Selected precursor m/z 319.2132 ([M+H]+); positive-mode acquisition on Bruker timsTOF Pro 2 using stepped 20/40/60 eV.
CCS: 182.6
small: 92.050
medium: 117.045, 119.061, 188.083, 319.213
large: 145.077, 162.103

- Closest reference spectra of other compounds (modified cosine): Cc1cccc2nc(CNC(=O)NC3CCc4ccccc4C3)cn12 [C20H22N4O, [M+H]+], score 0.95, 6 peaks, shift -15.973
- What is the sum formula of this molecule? C17H26N4O2
- Fragment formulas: 188.083 C10H10N3O+, 162.103 C9H12N3+, 145.077 C9H9N2+, 119.061 C7H7N2+, 117.045 C7H5N2+
- Molecular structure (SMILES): COC(CNC(=O)NCc1cn2c(C)cccc2n1)C(C)(C)C
